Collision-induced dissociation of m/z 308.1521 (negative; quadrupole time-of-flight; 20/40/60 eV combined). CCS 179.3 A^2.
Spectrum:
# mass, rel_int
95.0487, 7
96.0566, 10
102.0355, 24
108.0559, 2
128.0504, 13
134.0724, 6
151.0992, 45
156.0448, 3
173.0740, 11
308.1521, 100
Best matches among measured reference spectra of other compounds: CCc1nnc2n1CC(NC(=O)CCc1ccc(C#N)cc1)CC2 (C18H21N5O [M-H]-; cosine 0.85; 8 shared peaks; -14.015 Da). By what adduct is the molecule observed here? [M-H]-. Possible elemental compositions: C17H19N5O (+1.3 ppm), C17H27NS2 (+2.9 ppm), C9H23N7O3S (+3.5 ppm), C13H27NO5S (-5.2 ppm), C12H19F4N5 (+5.6 ppm); 21 CHNOPSFCl formulas within 10 ppm. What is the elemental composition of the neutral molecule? C17H19N5O. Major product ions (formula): 151.0992 C7H11N4-; 128.0504 C9H6N-; 102.0355 C7H4N-. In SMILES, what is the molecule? Cc1nnc2n1CC(NC(=O)CCc1ccc(C#N)cc1)CC2.
